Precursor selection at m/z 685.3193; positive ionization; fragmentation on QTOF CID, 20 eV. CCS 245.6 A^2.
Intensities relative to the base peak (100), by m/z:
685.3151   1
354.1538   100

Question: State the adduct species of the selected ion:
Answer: [2M+Na]+
Question: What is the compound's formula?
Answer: C16H21N5O3
Question: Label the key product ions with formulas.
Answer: 354.1538 C16H21N5NaO3+
Question: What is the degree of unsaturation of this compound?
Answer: 9
